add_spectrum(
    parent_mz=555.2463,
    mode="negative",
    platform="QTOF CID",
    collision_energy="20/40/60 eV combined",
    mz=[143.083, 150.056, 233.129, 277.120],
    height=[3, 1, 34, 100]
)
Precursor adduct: [2M-H]-
Based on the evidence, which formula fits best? C14H18N2O4
Which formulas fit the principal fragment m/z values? 277.120 C14H17N2O4-, 233.129 C13H17N2O2-
2D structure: C(=O)(NCc1ccc(C(=O)O)cc1)NC1CCCOC1
